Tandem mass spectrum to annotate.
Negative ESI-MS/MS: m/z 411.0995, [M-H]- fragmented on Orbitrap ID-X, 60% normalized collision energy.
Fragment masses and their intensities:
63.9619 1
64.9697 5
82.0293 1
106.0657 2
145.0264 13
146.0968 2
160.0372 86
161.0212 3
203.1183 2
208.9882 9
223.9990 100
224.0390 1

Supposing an [M-H]- ion, M works out to 411.0995 + 1.0073 = 412.1068 Da.
Of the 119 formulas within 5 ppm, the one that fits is C19H19F3N2O3S (-0.2 ppm, RDBE 10).
Going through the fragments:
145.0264 C7H4F3-, loss of C12H14N2O3S
64.9697 HO2S-, loss of C19H17F3N2O
Observed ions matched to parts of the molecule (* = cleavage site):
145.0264 *c1cccc(C(F)(F)F)c1
The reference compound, Cc1ccc(N2CC(CNS(=O)(=O)c3cccc(C(F)(F)F)c3)CC2=O)cc1, has the formula C19H19F3N2O3S.
